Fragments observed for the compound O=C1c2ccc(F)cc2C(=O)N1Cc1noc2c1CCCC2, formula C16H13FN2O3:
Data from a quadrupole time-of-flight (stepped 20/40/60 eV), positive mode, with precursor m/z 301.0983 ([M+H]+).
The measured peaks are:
# major (>30%)
178.031 [C9H5FNO2+]
# moderate (5-30%)
95.029 [C6H4F+] 123.024 [C7H4FO+] 136.076 [C8H10NO+] 148.021 151.020 [C8H4FO2+] 301.099 [C16H14FN2O3+]
# minor (<5%)
75.023 [C6H3+] 91.054 122.017 [C7H3FO+]
Collision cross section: 165.3
